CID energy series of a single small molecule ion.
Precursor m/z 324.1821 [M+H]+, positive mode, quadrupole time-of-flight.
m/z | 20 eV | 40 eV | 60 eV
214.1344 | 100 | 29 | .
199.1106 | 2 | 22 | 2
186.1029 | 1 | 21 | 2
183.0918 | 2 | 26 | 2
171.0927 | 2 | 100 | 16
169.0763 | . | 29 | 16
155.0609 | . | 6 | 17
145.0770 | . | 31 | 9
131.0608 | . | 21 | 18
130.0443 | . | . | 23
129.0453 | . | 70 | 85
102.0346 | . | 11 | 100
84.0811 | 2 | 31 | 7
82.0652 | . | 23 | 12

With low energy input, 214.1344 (C13H16N3+) is the prominent product ion; with high energy input, 102.0346 (C7H4N+) is.
fragments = 214.1344 C13H16N3+; 186.1029 C11H12N3+; 183.0918 C12H11N2+; 171.0927 C11H11N2+; 169.0763 C11H9N2+; 155.0609 C10H7N2+; 145.0770 C9H9N2+; 131.0608 C8H7N2+
formula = C18H21N5O
smiles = N#Cc1ccc(N2CCCN(Cc3noc(C4CC4)n3)CC2)cc1
name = 4-{4-[(5-cyclopropyl-1,2,4-oxadiazol-3-yl)methyl]-1,4-diazepan-1-yl}benzonitrile
